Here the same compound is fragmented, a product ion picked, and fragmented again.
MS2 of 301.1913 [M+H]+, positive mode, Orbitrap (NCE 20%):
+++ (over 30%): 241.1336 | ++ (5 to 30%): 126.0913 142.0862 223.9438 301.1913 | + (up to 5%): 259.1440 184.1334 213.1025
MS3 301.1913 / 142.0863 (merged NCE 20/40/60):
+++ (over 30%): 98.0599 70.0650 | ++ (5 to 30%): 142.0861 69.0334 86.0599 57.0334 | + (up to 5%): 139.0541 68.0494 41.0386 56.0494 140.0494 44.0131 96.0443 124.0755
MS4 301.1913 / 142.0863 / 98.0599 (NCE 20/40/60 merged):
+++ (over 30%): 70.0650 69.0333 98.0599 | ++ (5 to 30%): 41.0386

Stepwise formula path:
C18H25N2O2+, minus C11H13N gives C7H12NO2+, minus C2H4O gives C5H8NO+
Neutral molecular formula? C18H24N2O2. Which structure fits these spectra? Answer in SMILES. CC(C)OCCCN1C(=O)CCC1c1c[nH]c2ccccc12.
